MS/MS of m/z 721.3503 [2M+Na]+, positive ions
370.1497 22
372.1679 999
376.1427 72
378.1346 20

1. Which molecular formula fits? C21H23N3O2
2. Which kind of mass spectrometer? Bruker timsTOF Pro 2
3. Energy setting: 20 eV
4. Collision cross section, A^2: 266.1
